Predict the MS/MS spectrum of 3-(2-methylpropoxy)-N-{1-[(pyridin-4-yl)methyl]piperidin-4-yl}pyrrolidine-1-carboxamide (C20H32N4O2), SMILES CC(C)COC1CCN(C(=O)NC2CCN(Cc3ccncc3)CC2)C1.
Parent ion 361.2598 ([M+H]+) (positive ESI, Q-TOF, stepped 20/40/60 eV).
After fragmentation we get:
(70.066, 3) C4H8N+|(80.050, 2) C5H6N+
(92.050, 13) C6H6N+|(121.076, 4) C7H9N2+
(144.139, 29) C8H18NO+|(147.092, 2) C9H11N2+
(173.108, 4) C11H13N2+|(175.124, 42) C11H15N2+
(218.130, 100) C12H16N3O+|(361.260, 42) C20H33N4O2+
Ion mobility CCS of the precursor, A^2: 193.6
